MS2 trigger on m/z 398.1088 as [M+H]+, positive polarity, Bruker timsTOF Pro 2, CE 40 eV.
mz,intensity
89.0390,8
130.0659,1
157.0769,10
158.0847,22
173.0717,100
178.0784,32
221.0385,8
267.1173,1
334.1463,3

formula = C19H16FN5O2S
groups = benzene ring; imidazole; aryl fluoride
smiles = Cn1c(-c2ccccc2F)nnc1S(=O)(=O)Cc1ccc(-n2ccnc2)cc1
name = 3-(2-fluorophenyl)-5-{[4-(1H-imidazol-1-yl)phenyl]methanesulfonyl}-4-methyl-4H-1,2,4-triazole
